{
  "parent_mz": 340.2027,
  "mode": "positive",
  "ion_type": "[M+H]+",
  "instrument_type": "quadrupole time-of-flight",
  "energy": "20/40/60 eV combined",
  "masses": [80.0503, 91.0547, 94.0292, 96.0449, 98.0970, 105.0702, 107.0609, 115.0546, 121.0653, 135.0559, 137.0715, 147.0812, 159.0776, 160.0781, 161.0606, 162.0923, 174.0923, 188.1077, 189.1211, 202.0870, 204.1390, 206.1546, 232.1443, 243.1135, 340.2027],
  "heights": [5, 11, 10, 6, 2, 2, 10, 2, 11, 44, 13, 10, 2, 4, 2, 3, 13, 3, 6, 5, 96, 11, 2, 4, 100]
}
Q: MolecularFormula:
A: C20H25N3O2
Q: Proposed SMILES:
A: COc1ccccc1C1CCC(C)CN1C(=O)c1cnc(C)nc1C
Q: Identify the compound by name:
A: 5-[2-(2-methoxyphenyl)-5-methylpiperidine-1-carbonyl]-2,4-dimethylpyrimidine
